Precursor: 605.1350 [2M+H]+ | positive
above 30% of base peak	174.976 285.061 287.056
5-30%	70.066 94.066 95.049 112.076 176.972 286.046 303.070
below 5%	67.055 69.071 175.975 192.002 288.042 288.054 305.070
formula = C13H13ClF2N2O2
fragments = 192.002 C7H5ClF2NO+; 112.076 C6H10NO+; 95.049 C6H7O+; 70.066 C4H8N+; 69.071 C5H9+
groups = amide; lactam; benzene ring; aryl fluoride; aryl chloride
smiles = O=C1CCCC(CNC(=O)c2cc(F)c(Cl)cc2F)N1
instrument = Bruker timsTOF Pro 2
collision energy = 60 eV
ccs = 223.9
